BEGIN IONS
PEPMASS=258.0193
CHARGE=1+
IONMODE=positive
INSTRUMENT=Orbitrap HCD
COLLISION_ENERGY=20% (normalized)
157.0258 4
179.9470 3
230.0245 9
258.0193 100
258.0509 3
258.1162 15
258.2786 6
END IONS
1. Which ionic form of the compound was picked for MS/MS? [M+H-H2O]+
2. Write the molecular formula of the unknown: C11H8F3NO2S
3. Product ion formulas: 230.0245 C10H7F3NS+
4. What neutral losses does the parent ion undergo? CO (carbon monoxide) to 230.0245
5. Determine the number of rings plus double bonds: 7
6. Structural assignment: O=C(O)CCc1nc2cc(C(F)(F)F)ccc2s1
7. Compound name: 3-[5-(trifluoromethyl)-1,3-benzothiazol-2-yl]propanoic acid
